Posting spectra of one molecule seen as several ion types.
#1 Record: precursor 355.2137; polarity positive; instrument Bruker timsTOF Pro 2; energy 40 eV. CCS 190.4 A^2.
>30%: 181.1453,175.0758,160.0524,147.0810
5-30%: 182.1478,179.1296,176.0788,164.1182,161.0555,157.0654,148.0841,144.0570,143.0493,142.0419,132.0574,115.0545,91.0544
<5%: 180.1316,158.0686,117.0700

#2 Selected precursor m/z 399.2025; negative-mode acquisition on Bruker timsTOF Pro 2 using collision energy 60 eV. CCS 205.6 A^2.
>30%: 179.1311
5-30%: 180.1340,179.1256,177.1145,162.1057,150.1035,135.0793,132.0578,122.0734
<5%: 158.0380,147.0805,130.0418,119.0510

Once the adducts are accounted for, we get 354.2064 from 355.2137 as [M+H]+, 354.2043 from 399.2025 as [M+HCOO]-.
1. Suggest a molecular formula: C20H26N4O2
2. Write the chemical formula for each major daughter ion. from the [M+HCOO]- precursor, 179.1311 C9H15N4-, 177.1145 C9H13N4-, 150.1035 C8H12N3-, 132.0578 C7H6N3-, 122.0734 C6H8N3-
3. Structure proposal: CCc1nc(C2CCN(C(=O)C3CC3c3ccc(OC)cc3)CC2)n[nH]1
